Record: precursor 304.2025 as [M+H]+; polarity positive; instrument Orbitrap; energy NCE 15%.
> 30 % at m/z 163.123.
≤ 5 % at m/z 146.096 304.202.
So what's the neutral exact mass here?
303.1947
Possible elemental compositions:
C10H25N9S (-0.5 ppm), C17H25N3O2 (+1.8 ppm), C16H30ClNO2 (-4.2 ppm); 6 CHNOPSFCl formulas within 5 ppm
Which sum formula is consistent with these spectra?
C17H25N3O2
Any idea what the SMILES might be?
CN1CCN(C(=O)NC2CCC(O)CC2)Cc2ccccc21
